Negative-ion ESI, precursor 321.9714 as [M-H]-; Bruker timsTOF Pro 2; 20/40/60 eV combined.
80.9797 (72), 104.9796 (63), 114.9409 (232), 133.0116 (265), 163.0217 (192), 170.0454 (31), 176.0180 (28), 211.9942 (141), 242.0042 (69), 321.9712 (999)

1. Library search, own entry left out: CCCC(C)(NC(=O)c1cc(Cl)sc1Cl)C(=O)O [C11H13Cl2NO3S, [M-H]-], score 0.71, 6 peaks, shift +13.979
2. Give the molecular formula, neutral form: C11H11Cl2NO4S
3. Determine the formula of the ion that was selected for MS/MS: C11H10Cl2NO4S-
4. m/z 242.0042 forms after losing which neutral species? CHClO2
5. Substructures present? carboxylic acid, amide, thiophene, aryl chloride
6. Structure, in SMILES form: O=C(NC1(C(=O)O)CCOCC1)c1cc(Cl)sc1Cl
7. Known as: 4-(2,5-dichlorothiophene-3-amido)oxane-4-carboxylic acid
